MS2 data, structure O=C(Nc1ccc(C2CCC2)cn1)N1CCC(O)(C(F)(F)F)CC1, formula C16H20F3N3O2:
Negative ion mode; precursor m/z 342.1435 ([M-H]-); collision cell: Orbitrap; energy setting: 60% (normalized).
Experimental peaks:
| peak_mz | rel. int. |
| ---: | ---: |
| 147.0919 | 238 |
| 119.0608 | 999 |
| 68.9951 | 454 |
| 41.9981 | 269 |
